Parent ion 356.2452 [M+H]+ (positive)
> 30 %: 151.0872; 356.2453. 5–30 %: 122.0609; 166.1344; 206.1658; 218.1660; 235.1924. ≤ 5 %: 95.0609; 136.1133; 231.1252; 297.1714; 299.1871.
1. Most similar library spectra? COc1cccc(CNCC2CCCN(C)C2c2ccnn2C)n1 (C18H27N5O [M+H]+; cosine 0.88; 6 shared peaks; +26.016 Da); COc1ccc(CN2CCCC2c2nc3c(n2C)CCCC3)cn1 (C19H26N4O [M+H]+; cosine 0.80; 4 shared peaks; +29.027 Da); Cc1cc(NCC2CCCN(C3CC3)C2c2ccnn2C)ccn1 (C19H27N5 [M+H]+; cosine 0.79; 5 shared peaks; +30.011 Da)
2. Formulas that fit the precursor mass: C17H30FN5O2 (-1.2 ppm), C20H29N5O (+2.0 ppm), C19H34ClN3O (-3.1 ppm), C14H31F2N5O3 (-4.4 ppm), C17H33N5OS (-7.5 ppm); 18 CHNOPSFCl formulas within 10 ppm
3. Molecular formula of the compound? C20H29N5O
4. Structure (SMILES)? Cc1ccc(O)c(CNCC2CCCN(C3CC3)C2c2ccnn2C)n1
5. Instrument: Bruker timsTOF Pro 2
6. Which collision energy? 20 eV
7. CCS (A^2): 186.5
